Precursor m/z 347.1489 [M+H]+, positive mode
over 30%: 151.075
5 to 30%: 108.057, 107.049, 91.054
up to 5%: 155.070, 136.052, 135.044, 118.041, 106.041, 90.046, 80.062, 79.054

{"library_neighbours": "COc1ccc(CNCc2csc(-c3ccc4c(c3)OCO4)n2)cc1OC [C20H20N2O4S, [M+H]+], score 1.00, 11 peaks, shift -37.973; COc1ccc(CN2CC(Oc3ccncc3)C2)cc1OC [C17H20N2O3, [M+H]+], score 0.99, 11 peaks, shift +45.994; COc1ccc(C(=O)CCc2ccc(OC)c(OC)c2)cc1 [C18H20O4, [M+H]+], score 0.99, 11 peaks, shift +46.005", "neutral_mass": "346.1416", "candidate_formulas": "C19H22O6 (0.0 ppm), C12H22N6O4S (-2.0 ppm), C14H23ClN4O4 (+2.4 ppm), C12H19FN6O5 (+4.4 ppm); 38 CHNOPSFCl formulas within 5 ppm", "formula": "C19H22O6", "fragments": "151.075 C9H11O2+, 108.057 C7H8O+, 107.049 C7H7O+", "diagnostic_ions": "135.044 = methylenedioxybenzyl or methoxybenzoyl; 107.049 = hydroxybenzyl; 91.054 = benzyl/tropylium", "class": "Chalcones and dihydrochalcones", "np_class": "Shikimates and Phenylpropanoids / Flavonoids", "groups": "ketone; phenol; methoxy; benzene ring", "smiles": "COc1cc(O)c(C(=O)CCc2ccc(OC)c(OC)c2)c(OC)c1", "name": "3-(3,4-dimethoxyphenyl)-1-(2-hydroxy-4,6-dimethoxyphenyl)propan-1-one", "instrument": "Orbitrap ID-X", "collision_energy": "NCE 60%"}
